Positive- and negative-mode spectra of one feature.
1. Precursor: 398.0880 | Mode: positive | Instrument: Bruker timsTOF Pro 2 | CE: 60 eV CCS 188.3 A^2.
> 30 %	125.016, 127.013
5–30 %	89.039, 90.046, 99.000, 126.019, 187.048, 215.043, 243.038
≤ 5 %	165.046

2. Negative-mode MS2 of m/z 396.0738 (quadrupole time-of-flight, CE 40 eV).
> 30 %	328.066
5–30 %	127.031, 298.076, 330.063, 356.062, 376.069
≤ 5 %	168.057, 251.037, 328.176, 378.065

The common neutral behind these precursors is 397.0807 from 398.0880 as [M+H]+; 397.0811 from 396.0738 as [M-H]-.
Question: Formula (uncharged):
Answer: C18H15ClF3N3O2
Question: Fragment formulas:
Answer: from the [M-H]- precursor, 376.069 C18H13ClF2N3O2-, 356.062 C18H12ClFN3O2-, 127.031 C8H3N2-
Question: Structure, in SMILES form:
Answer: CN(Cc1ccccc1Cl)C(=O)c1ccc2c(c1)[nH]c(=O)n2CC(F)(F)F
